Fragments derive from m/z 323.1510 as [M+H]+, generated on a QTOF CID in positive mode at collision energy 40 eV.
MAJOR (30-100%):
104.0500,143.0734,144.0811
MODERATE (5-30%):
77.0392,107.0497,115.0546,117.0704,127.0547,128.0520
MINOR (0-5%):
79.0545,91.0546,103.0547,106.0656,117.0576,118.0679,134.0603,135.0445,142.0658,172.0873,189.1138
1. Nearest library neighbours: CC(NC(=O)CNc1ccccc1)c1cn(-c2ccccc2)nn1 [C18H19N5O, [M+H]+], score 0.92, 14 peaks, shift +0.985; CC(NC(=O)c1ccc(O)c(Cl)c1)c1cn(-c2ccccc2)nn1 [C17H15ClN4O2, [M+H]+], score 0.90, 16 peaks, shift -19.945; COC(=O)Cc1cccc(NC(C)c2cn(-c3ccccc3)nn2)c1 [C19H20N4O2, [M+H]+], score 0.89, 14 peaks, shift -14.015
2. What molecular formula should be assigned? C18H18N4O2
3. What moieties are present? amide; phenol; benzene ring
4. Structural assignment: CC(NC(=O)Cc1ccccc1O)c1cn(-c2ccccc2)nn1
